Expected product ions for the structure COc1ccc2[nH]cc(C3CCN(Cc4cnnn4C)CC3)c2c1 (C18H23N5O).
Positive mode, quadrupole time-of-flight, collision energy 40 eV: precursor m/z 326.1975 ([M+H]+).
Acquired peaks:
70.066 (8), 82.066 (7), 94.066 (9), 97.077 (9), 125.108 (14), 154.066 (9), 160.076 (13), 169.089 (20), 172.077 (29), 185.084 (16), 186.092 (17), 187.099 (7), 197.085 (7), 200.108 (100), 202.123 (11), 212.108 (12), 214.124 (29), 228.127 (17), 243.150 (9)
Collision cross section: 179.9
